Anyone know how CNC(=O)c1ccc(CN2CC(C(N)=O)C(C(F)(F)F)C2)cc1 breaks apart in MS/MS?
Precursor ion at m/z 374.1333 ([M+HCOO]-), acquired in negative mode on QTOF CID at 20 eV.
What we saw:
Product m/z|RelativeIntensity
92.012|2.9
112.021|14.5
268.110|17.1
288.115|100.0
308.121|76.9
328.127|10.4
374.133|2.6
CCS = 179.1
